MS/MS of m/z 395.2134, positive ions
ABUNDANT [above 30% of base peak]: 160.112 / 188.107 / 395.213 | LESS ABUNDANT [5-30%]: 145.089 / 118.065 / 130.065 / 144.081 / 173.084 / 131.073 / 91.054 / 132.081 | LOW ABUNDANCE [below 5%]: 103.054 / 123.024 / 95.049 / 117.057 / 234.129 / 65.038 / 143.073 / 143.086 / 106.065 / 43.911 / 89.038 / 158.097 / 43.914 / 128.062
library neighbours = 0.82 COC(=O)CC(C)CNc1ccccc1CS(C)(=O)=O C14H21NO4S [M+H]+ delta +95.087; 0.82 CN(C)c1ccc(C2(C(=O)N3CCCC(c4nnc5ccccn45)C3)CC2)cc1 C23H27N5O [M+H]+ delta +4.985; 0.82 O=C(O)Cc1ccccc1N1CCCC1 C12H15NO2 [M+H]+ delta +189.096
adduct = [M+H]+
neutral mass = 394.2057
candidate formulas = C17H27FN8S (-0.6 ppm), C24H27FN2O2 (+1.2 ppm), C16H34N4O3S2 (-2.8 ppm), C14H28F2N8OS (-3.5 ppm), C16H31F5N2OS (-4.1 ppm); 33 CHNOPSFCl formulas within 5 ppm
formula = C24H27FN2O2
smiles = CC1(C)C(=O)N(CCN2CCC(C(=O)c3ccc(F)cc3)CC2)c2ccccc21
instrument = Orbitrap ID-X, MSn scans merged into one pseudo-MS2
collision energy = NCE 20/40/45/60 merged
